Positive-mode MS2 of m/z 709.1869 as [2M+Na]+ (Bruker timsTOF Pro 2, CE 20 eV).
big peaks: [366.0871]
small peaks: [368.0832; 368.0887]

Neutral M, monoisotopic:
343.0991
What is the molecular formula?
C17H17N3O3S
